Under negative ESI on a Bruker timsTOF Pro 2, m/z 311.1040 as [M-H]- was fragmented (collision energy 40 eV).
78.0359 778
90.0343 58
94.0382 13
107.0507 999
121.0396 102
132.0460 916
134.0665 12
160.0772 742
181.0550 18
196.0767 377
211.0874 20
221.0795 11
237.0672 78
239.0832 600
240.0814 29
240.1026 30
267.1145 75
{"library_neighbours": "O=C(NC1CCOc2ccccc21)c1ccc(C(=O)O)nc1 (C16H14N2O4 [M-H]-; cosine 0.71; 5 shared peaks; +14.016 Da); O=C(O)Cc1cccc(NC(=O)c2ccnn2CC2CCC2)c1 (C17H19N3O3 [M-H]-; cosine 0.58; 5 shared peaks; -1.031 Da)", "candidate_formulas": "C17H16N2O4 (+0.9 ppm), C10H13F5N6 (-2.9 ppm), C18H12N6 (-3.4 ppm), C16H21ClO4 (-5.0 ppm), C11H21ClN2O6 (+7.9 ppm); 53 CHNOPSFCl formulas within 10 ppm", "formula": "C17H16N2O4", "smiles": "Cc1cccc2c1OCCC2NC(=O)c1cccc(C(=O)O)n1", "name": "6-{[(4R)-8-methyl-3,4-dihydro-2H-1-benzopyran-4-yl]carbamoyl}pyridine-2-carboxylic acid"}
